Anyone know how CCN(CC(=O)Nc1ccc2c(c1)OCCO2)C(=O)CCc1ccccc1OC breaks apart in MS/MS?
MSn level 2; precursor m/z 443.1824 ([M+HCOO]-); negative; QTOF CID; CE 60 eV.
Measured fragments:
Large (over 30%):
149.0123 207.0766
Medium (5 to 30%):
122.0231 147.0321 235.1091
Small (up to 5%):
121.0169 133.0647 214.0863
Collision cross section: 287.6
